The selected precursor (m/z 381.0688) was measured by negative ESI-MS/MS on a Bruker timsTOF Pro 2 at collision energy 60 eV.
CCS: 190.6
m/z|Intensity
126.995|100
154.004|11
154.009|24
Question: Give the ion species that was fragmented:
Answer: [M+HCOO]-
Question: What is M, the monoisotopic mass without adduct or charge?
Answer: 336.0699
Question: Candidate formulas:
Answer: C16H17ClN2O2S (+2.0 ppm), C12H15F6O2P (-2.3 ppm), C16H14ClFN2O3 (+8.6 ppm), C13H13ClN6O3 (-9.4 ppm); 110 CHNOPSFCl formulas within 10 ppm
Question: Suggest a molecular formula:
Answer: C16H17ClN2O2S
Question: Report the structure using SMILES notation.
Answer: C1(NC(=O)NCc2ccsc2)CCCOc2cc(Cl)ccc21
